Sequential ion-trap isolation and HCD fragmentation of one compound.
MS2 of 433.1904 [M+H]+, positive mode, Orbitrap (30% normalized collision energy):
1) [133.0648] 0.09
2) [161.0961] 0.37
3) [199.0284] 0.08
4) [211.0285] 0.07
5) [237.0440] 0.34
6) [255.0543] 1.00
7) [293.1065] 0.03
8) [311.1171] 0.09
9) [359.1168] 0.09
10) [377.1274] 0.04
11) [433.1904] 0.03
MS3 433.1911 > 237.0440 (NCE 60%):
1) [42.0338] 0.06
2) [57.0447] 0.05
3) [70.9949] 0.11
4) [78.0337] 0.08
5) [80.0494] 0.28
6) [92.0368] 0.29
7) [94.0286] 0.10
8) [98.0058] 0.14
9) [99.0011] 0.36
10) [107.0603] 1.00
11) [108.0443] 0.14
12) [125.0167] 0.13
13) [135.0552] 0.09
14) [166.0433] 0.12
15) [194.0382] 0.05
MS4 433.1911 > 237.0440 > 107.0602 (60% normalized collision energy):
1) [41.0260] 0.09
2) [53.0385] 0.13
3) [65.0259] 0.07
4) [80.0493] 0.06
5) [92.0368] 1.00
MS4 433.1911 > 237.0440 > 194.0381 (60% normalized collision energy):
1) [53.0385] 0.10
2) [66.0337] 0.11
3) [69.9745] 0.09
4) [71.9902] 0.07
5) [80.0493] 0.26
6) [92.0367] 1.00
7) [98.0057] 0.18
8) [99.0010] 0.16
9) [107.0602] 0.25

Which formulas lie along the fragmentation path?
C21H29N4O4S+ -(C12H20O2)-> C9H9N4O2S+ -(CHNO)-> C8H8N3OS+
- Identify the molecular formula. C21H28N4O4S
- Elucidated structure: CCc1ccc(OCC(O)Cn2c(SC(C)CC)nc3c2c(=O)[nH]c(=O)n3C)cc1
